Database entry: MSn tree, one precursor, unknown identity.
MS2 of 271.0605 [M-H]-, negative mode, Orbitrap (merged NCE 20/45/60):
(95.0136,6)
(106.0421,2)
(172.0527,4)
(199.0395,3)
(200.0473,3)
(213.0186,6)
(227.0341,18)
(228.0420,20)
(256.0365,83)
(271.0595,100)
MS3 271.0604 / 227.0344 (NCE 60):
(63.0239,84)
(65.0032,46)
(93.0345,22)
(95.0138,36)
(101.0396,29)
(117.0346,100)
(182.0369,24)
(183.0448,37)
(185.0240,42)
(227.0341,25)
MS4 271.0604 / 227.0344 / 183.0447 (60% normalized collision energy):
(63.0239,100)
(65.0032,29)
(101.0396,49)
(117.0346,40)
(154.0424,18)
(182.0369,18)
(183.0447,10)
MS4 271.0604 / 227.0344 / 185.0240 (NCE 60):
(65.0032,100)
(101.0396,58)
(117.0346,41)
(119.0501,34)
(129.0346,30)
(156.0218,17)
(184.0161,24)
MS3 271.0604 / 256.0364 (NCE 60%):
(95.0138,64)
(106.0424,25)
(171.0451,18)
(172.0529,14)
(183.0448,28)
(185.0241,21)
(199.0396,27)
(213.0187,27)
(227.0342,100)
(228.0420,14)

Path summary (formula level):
C15H11O5-, minus C2H4O gives C13H7O4-, minus CO2 gives C12H7O2-
C15H11O5-, minus C2H4O gives C13H7O4-, minus C2H2O gives C11H5O3-
C15H11O5-, minus CH3 gives C14H8O5-
Question: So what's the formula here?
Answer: C15H12O5
Question: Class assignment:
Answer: Benzopyrans / 1-benzopyrans
Question: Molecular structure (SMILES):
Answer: c1(O)cc(OC)cc2oc3cc(O)cc(C)c3c(=O)c12
Question: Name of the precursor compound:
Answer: Griseoxanthone C
